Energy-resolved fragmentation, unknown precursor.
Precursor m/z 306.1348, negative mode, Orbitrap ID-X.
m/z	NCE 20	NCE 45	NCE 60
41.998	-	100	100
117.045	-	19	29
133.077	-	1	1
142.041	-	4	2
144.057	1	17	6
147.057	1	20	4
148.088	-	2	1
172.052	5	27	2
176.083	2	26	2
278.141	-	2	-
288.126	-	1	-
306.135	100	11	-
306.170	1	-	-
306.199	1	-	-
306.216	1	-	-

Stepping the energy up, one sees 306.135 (C17H16N5O-) lose its lead to 41.998 (CNO-).
- What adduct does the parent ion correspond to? [M-H]-
- Write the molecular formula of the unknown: C17H17N5O
- SMILES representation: n1c(C(=O)NCc2nc3ccccc3[nH]2)cc(C)nc1C1CC1
